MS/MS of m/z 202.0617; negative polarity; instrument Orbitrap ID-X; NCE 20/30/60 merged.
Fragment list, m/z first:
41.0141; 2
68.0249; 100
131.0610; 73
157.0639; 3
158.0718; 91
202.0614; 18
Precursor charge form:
[M-H]-
Give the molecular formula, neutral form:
C10H9N3O2
State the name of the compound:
3-methyl-4-(1H-1,2,4-triazol-1-yl)benzoic acid
Give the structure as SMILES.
Cc1cc(C(=O)O)ccc1-n1cncn1
